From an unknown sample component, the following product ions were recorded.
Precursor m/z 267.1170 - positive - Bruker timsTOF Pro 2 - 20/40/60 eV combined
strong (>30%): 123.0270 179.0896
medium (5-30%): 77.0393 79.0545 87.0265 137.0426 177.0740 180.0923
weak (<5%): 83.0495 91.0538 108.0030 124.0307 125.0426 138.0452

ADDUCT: [M+H]+
NEUTRAL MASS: 266.1089
FORMULA: C13H18N2O2S
RDBE: 6
GROUPS: amide; imide; urea; thioether; benzene ring
SMILES: Cc1ccc(SC(C(=O)NC(N)=O)C(C)C)cc1
NAME: {3-methyl-2-[(4-methylphenyl)sulfanyl]butanoyl}urea
